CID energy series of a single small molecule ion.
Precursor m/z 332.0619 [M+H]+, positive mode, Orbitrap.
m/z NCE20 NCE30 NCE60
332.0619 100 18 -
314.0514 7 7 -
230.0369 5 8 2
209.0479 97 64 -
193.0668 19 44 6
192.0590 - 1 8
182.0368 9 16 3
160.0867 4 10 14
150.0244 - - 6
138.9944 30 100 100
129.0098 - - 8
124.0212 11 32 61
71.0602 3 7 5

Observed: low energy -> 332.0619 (C16H15ClN3OS+) base peak; high energy -> 138.9944 (C7H4ClO+) base peak.
fragments	209.0479 C10H10ClN2O+, 193.0668 C9H11N3S+, 182.0368 C9H9ClNO+, 138.9944 C7H4ClO+, 124.0212 C6H6NS+
formula	C16H14ClN3OS
smiles	O=C(c1cccc(Cl)c1)N1CCN=C1SCc1cccnc1
